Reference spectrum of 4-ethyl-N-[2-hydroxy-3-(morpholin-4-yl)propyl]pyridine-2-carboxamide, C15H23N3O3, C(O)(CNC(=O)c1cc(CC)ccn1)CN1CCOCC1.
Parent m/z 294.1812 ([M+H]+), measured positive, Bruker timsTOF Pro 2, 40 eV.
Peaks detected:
| m/z | rel. int. |
|---|---|
| 70.066 | 28 |
| 77.040 | 26 |
| 79.055 | 32 |
| 96.082 | 26 |
| 98.097 | 90 |
| 100.076 | 533 |
| 106.066 | 999 |
| 114.092 | 76 |
| 124.076 | 60 |
| 126.092 | 591 |
| 133.076 | 47 |
| 134.061 | 433 |
| 144.103 | 44 |
| 151.087 | 52 |
| 152.071 | 58 |
| 163.087 | 231 |
| 177.104 | 23 |
| 189.103 | 43 |
| 207.114 | 130 |
